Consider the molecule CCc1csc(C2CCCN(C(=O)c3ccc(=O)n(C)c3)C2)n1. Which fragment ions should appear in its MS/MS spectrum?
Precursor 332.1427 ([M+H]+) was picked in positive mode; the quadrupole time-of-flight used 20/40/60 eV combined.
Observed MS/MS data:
30-100%: m/z 136.0402 [C7H6NO2+] 332.1433 [C17H22N3O2S+]
5-30%: m/z 95.0132 108.0448 [C6H6NO+] 180.0845 [C10H14NS+] 223.0903 [C11H15N2OS+]
0-5%: m/z 80.0501 [C5H6N+]
Collision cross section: 179.2
